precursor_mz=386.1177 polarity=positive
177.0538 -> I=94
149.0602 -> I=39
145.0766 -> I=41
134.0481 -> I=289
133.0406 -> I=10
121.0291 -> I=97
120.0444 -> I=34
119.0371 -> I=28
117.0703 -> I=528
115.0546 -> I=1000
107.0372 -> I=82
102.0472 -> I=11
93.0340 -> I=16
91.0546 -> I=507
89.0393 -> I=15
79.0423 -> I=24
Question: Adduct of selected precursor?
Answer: [M+H]+
Question: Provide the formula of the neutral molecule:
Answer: C19H19N3O4S
Question: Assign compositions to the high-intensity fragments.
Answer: 145.0766 C9H9N2+, 134.0481 C7H6N2O+, 117.0703 C9H9+, 115.0546 C9H7+, 91.0546 C7H7+
Question: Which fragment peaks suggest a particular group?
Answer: 91.0546 = benzyl/tropylium
Question: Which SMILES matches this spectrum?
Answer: C(C)Oc1ccc(-c2nnc(NS(=O)(=O)c3ccc4c(c3)CCC4)o2)cc1
Question: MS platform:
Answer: Bruker timsTOF Pro 2
Question: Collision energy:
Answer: 60 eV
Question: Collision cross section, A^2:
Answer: 199.1
